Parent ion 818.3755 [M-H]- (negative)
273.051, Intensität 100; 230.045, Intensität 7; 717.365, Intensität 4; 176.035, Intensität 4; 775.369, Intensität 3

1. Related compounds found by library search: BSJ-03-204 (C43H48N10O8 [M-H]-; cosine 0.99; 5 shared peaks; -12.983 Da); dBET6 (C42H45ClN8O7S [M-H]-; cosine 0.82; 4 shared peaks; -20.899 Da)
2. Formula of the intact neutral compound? C42H49N11O7
3. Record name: BSJ-04-132
4. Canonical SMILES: N1(c2ccc(Nc3ncc4cc(C(=O)N(C)C)n(C5CCCC5)c4n3)nc2)CCN(CCCCNC(=O)COc2cccc3c2C(=O)N(C2CCC(=O)NC2=O)C3=O)CC1
5. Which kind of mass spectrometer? Orbitrap ID-X
6. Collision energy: NCE 30
